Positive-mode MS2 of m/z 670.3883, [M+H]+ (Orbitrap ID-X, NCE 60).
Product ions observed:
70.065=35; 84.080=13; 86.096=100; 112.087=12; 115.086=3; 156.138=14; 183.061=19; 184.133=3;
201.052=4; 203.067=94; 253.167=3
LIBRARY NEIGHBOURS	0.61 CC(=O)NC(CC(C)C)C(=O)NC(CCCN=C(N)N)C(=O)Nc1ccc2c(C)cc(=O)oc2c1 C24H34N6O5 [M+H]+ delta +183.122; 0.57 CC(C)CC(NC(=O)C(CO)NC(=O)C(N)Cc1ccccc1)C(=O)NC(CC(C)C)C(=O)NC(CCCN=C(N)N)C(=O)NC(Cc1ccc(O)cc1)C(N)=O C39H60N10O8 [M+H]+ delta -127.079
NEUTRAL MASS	669.3814
FORMULA	C35H49F2N7O4
FRAGMENTS	203.067 C13H9F2+; 183.061 C13H8F+; 156.138 C9H18NO+; 112.087 C5H10N3+; 86.096 C5H12N+; 84.080 C5H10N+; 70.065 C4H8N+
GROUPS	amide; guanidine; benzene ring; aryl fluoride
SMILES	CCC(CC)(NC(=O)C(C)C)C(=O)NC(CCCN=C(N)N)C(=O)NC1(C(=O)NC(c2ccc(F)cc2)c2ccc(F)cc2)CCCC1
